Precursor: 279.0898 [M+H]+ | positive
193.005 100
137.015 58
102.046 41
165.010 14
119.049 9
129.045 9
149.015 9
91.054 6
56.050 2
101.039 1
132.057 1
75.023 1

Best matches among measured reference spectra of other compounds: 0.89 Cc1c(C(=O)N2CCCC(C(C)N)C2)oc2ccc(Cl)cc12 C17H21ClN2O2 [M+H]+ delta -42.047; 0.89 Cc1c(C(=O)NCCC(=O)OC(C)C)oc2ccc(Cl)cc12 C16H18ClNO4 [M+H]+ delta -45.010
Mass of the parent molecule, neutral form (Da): 278.0822
Possible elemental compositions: C6H17Cl2FN6O (+0.1 ppm), C14H15ClN2O2 (+1.1 ppm), C10H16FN2O4P (-2.3 ppm), C11H19Cl2F3 (+3.4 ppm), C12H11FN4O3 (+3.6 ppm); 18 CHNOPSFCl formulas within 5 ppm
Which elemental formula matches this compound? C14H15ClN2O2
Which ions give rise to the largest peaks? 193.005 C10H6ClO2+; 165.010 C9H6ClO+; 149.015 C9H6Cl+; 137.015 C8H6Cl+; 102.046 C8H6+
From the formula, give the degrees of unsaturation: 8
What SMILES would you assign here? Cc1c(C(=O)N2CCNCC2)oc2c(Cl)cccc12
MS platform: Orbitrap ID-X
Collision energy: NCE 60%
